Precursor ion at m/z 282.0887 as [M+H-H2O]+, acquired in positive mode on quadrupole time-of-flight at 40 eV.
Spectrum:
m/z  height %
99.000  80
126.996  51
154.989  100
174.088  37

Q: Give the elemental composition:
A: C14H18ClNO4
Q: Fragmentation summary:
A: 154.989 C7H4ClO2+, 126.996 C6H4ClO+, 99.000 C5H4Cl+
Q: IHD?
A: 6
Q: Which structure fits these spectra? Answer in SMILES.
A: CCOC1CC(O)(CNC(=O)c2ccc(Cl)c(O)c2)C1
Q: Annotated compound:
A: 4-chloro-N-[(3-ethoxy-1-hydroxycyclobutyl)methyl]-3-hydroxybenzamide
